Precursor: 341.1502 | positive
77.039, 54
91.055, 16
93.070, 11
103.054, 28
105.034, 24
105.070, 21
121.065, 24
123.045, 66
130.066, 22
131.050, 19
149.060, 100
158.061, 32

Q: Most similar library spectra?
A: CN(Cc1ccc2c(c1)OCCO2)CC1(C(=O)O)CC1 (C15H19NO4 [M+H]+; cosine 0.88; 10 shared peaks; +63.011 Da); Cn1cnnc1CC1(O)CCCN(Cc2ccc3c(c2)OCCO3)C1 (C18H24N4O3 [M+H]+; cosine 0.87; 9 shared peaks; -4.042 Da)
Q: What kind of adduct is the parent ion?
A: [M+H]+
Q: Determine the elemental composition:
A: C19H20N2O4
Q: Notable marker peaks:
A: 91.055 = benzyl/tropylium, 77.039 = phenyl
Q: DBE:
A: 11
Q: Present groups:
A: phenol; urea; benzene ring
Q: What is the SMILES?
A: C(NC(=O)N1CCc2ccc(O)cc2C1)c1ccc2c(c1)OCCO2
Q: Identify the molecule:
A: N-[(2,3-dihydro-1,4-benzodioxin-6-yl)methyl]-7-hydroxy-1,2,3,4-tetrahydroisoquinoline-2-carboxamide
Q: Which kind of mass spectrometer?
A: Bruker timsTOF Pro 2
Q: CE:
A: 60 eV
Q: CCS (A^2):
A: 185.0
